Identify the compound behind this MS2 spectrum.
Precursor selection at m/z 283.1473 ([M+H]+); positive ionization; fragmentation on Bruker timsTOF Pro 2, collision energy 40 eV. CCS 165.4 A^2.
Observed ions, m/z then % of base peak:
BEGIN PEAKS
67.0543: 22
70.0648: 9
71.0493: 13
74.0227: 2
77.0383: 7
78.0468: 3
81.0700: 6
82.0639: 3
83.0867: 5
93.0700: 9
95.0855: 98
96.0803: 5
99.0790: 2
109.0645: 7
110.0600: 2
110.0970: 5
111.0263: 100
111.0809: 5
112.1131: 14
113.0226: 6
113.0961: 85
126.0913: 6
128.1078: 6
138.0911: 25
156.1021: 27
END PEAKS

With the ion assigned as [M+H]+, the free molecule has mass 283.1473 - 1.0073 = 282.1400.
For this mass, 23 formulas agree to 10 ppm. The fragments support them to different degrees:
C14H22N2O2S -0.6 ppm, 97%
C11H20F2N2O4 +3.2 ppm, 85%
C7H19FN8OS +4.8 ppm, 96%
C9H17F3N6O -5.6 ppm, 75%
C14H19FN2O3 +7.3 ppm, 77%
In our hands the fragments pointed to C14H22N2O2S: -0.6 ppm, RDBE 5.
Major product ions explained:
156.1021 C8H14NO2+, loss of C6H9NS
138.0911 C8H12NO+, loss of C6H11NOS
113.0961 C7H13O+, loss of C7H10N2OS
111.0263 C6H7S+, loss of C8H16N2O2
95.0855 C7H11+, loss of C7H12N2O2S
Annotation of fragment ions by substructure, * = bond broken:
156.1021 *C(=O)N1CCC(CCCO)C1
138.0911 *CCCC1CCN(C(*)=O)C1
113.0961 *CCC(C*)CCCO
111.0263 *Cc1sccc1C
Solution: 3-(3-hydroxypropyl)-N-[(3-methylthiophen-2-yl)methyl]pyrrolidine-1-carboxamide (C14H22N2O2S), SMILES Cc1ccsc1CNC(=O)N1CCC(CCCO)C1.
